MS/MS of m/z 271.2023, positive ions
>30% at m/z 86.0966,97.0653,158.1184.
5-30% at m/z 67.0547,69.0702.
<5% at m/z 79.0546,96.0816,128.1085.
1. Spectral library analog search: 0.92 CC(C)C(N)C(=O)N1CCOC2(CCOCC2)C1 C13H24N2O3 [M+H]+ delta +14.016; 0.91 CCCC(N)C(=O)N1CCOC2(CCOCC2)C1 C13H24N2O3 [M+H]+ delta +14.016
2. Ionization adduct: [M+H]+
3. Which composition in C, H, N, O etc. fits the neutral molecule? C14H26N2O3
4. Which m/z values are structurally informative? 86.0966 = leucine/isoleucine immonium
5. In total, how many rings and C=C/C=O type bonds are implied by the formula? 3
6. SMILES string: CCC(C)C(N)C(=O)N1CCOC2(CCOCC2)C1
7. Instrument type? Bruker timsTOF Pro 2
8. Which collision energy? 40 eV
9. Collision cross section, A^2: 166.8
